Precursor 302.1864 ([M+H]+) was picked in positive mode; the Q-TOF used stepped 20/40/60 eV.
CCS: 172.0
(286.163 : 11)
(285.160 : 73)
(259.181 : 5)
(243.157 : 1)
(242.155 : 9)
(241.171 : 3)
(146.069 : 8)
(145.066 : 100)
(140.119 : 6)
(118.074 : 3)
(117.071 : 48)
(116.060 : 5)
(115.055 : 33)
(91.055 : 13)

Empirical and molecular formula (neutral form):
C17H23N3O2
What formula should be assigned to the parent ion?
C17H24N3O2+
What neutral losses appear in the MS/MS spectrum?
H3N (ammonia) to 285.160; CHNO (isocyanic acid) to 259.181
Which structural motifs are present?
amide, urea, benzene ring, piperidine
Proposed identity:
{[1-(2,3-dihydro-1H-indene-4-carbonyl)piperidin-2-yl]methyl}urea
Identify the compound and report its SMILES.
O=C(c1cccc2c1CCC2)N1CCCCC1CNC(N)=O
